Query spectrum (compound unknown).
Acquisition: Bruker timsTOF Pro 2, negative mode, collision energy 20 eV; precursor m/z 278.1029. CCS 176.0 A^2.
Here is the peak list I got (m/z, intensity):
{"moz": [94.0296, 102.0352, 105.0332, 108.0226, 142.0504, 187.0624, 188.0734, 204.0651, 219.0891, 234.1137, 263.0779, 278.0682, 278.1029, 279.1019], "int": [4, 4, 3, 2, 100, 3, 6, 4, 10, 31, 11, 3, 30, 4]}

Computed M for [M-H]-: 278.1029 + 1.0073 = 279.1102
Against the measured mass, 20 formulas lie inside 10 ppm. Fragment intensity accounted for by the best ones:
C12H19F2NO2S -1.0 ppm, 96%
C9H18ClN5O3 +1.3 ppm, 92%
C14H17NO5 -1.8 ppm, 95%
C8H18N5O4P +1.9 ppm, 96%
C11H18FNO6 -5.9 ppm, 94%
Tied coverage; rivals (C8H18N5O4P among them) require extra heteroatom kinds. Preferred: C14H17NO5, -1.8 ppm, RDBE 7.
Given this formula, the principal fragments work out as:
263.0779 C13H13NO5-, loss of a methyl radical (CH3)
234.1137 C13H16NO3-, loss of carbon dioxide (CO2)
219.0891 C12H13NO3-, loss of C2H3O2
204.0651 C11H10NO3-, loss of C3H6O2 (methyl acetate or propionic acid)
142.0504 C6H8NO3-, loss of C8H8O2
Rough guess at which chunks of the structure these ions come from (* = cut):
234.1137 *C1CC1C(=O)NCc1cccc(OC)c1OC
204.0651 *C(*)C(=O)NCc1cccc(OC)c1OC
142.0504 *CNC(=O)C1CC1C(=O)O
Everything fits c1(OC)cccc(CNC(=O)C2CC2C(=O)O)c1OC, a C14H17NO5 molecule.
